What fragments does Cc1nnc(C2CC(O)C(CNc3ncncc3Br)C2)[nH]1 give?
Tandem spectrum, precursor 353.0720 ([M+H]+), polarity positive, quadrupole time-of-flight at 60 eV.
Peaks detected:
{m_z: 84.056; rel: 699 / m_z: 97.064; rel: 111 / m_z: 97.076; rel: 308 / m_z: 104.051; rel: 747 / m_z: 134.069; rel: 603 / m_z: 146.957; rel: 868 / m_z: 147.079; rel: 999}
